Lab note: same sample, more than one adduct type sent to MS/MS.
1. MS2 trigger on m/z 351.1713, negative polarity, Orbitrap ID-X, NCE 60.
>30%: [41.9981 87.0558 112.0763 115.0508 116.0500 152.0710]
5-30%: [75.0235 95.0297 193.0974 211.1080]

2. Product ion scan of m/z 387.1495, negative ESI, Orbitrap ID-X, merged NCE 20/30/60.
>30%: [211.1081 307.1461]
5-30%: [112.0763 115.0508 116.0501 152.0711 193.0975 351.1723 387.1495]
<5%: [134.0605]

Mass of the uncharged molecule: 352.1786 from 351.1713 as [M-H]-, 352.1801 from 387.1495 as [M+Cl]-.
1. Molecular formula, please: C18H25FN2O4
2. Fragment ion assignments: from the [M+Cl]- precursor, 351.1723 C18H24FN2O4-; 307.1461 C16H20FN2O3-; 211.1081 C10H15N2O3-; 152.0711 C8H10NO2-; 112.0763 C6H10NO-
3. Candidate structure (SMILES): CC(O)C(NC(=O)C1CCCC1)C(=O)NCC(O)c1ccccc1F
